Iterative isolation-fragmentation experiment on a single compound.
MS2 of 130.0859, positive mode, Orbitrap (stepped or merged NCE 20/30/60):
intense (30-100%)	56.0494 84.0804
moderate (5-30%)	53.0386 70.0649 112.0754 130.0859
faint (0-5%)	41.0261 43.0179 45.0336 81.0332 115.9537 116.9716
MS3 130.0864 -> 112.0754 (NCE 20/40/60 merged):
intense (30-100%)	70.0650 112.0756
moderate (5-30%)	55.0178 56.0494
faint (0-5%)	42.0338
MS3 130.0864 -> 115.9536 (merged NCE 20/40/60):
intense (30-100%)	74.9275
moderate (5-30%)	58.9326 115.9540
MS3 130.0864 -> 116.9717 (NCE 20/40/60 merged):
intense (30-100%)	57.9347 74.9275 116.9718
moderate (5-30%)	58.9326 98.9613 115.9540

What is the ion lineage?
C6H12NO2+ -(H2O)-> C6H10NO+
What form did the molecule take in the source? [M+H]+
Composition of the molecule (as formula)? C6H11NO2
Which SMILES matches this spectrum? CNC1(C(=O)O)CCC1
